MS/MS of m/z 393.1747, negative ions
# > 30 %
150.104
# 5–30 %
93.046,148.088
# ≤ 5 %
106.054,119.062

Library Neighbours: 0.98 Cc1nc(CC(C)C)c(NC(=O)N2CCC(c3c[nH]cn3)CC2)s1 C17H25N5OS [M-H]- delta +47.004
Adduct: [M+HCOO]-
Neutral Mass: 348.1762
Candidate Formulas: C18H22F2N4O (+0.9 ppm), C8H20F4N10O (+2.1 ppm), C13H28F3N2O3P (-7.1 ppm), C17H32O3S2 (-8.0 ppm); 45 CHNOPSFCl formulas within 10 ppm
Formula: C18H22F2N4O
Fragments: 150.104 C8H12N3-, 148.088 C8H10N3-, 93.046 C5H5N2-
Name: N-[2-(2,4-difluorophenyl)propyl]-4-(1H-imidazol-4-yl)piperidine-1-carboxamide
Smiles: CC(CNC(=O)N1CCC(c2c[nH]cn2)CC1)c1ccc(F)cc1F
Instrument: Bruker timsTOF Pro 2
Collision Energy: 60 eV
Ccs: 189.3
